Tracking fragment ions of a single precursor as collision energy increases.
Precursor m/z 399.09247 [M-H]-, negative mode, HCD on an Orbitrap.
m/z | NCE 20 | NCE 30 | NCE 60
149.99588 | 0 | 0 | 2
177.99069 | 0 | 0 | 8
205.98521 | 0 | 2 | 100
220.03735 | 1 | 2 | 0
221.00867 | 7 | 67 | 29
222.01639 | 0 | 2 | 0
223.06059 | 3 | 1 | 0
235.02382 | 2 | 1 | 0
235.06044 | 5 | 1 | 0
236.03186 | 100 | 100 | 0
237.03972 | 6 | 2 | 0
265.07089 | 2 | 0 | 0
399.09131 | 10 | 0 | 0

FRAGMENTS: 236.03186 C11H8O6-, 221.00867 C10H5O6-
FORMULA: C17H20O11
CLASS: Coumarins and derivatives / Coumarin glycosides
SMILES: c1cc(=O)oc2c(OC)c(OC3OC(CO)C(O)C(O)C3O)c(OC)c(O)c12
NAME: 5-Hydroxyisofraxidin 7-beta-D-Glucoside
